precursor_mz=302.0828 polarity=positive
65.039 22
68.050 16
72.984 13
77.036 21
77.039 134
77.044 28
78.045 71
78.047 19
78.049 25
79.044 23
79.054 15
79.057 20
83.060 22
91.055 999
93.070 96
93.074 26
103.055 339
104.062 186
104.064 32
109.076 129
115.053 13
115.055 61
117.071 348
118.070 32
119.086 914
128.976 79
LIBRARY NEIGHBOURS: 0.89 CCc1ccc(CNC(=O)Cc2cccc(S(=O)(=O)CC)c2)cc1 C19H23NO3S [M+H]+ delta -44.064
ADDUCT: [M+Na]+
FORMULA: C14H17NO3S
SMILES: Cc1ccc(C)c(CS(=O)(=O)Cc2cc(C)on2)c1
INSTRUMENT: Bruker timsTOF Pro 2
COLLISION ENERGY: 60 eV
CCS: 169.7
